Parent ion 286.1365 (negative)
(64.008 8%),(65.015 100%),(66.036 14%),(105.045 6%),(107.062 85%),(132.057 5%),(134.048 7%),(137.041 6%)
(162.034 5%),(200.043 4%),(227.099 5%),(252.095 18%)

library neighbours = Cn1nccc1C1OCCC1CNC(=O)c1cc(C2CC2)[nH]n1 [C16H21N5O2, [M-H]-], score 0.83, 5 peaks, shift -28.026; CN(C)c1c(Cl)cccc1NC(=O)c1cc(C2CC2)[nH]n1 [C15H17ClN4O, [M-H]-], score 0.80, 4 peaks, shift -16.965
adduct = [M-H]-
formula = C16H18FN3O
groups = amide; benzene ring; pyrazole; aryl fluoride
smiles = CC(c1ccc(F)cc1)N(C)C(=O)c1cc(C2CC2)[nH]n1
instrument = Bruker timsTOF Pro 2
collision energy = 60 eV
ccs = 173.8
